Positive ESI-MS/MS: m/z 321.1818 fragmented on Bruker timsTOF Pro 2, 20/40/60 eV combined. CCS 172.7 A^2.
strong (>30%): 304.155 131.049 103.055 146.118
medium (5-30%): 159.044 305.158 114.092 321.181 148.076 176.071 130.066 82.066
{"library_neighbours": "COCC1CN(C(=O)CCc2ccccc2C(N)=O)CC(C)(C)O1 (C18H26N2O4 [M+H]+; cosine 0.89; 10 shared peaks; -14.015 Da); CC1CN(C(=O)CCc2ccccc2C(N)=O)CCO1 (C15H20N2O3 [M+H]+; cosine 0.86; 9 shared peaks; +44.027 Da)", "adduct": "[M+H]+", "formula": "C17H24N2O4", "precursor_ion": "C17H25N2O4+", "fragments": "304.155 C17H22NO4+; 176.071 C10H10NO2+; 159.044 C10H7O2+; 148.076 C9H10NO+; 146.118 C7H16NO2+; 131.049 C9H7O+; 114.092 C6H12NO+; 103.055 C8H7+", "smiles": "COCC1CC(OC)CN1C(=O)CCc1ccccc1C(N)=O"}
